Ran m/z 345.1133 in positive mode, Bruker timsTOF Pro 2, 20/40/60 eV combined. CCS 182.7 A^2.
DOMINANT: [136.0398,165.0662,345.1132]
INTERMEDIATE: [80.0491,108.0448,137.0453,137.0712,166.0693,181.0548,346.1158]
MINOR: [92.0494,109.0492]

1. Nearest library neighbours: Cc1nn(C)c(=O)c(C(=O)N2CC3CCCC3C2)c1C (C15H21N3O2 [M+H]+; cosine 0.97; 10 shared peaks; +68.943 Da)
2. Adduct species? [M+H]+
3. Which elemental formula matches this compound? C15H16N6O2S
4. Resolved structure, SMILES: Cc1nn(C)c(=O)c(C(=O)Nc2nc(-c3cnn(C)c3)cs2)c1C
